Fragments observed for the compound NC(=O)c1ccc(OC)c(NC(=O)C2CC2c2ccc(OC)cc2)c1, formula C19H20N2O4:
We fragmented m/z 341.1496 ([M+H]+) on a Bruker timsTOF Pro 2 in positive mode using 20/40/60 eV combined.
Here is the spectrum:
-----
[115.055,23]
[131.050,23]
[132.058,26]
[147.081,31]
[157.066,28]
[160.053,96]
[175.076,100]
[324.124,62]
-----
Ion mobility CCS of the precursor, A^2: 214.3
